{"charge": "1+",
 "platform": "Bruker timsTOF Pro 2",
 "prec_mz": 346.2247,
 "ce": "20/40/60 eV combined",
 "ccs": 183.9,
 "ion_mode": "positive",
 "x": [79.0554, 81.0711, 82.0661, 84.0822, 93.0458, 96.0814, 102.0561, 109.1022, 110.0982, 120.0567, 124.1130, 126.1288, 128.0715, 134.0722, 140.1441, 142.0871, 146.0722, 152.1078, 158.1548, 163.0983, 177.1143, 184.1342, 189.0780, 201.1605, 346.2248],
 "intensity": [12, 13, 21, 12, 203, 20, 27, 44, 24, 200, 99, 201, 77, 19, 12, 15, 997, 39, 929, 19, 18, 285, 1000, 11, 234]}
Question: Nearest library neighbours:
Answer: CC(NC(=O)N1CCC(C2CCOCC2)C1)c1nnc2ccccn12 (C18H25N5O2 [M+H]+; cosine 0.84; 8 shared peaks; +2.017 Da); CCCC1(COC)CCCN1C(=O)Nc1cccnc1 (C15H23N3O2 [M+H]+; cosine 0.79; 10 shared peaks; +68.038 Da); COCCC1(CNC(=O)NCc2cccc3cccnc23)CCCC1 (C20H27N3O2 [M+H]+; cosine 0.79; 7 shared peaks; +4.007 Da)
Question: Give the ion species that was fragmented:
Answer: [M+H]+
Question: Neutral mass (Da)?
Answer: 345.2165
Question: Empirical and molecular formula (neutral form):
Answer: C18H27N5O2
Question: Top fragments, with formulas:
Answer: 189.0780 C9H9N4O+; 158.1548 C9H20NO+; 146.0722 C8H8N3+
Question: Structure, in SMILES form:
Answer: CCCC1(COC)CCCN1C(=O)NC(C)c1nnc2ccccn12
